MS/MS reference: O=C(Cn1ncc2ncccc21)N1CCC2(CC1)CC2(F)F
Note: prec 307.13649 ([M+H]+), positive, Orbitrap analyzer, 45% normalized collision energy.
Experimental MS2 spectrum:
257.13977; 999 (C14H17N4O+) | 132.05558; 82 (C7H6N3+) | 134.07117; 71 (C7H8N3+) | 160.05044; 70 (C8H6N3O+) | 307.13698; 67 (C15H17F2N4O+) | 96.08060; 42 (C6H10N+) | 189.07713; 28 (C9H9N4O+) | 110.09631; 23 (C7H12N+)
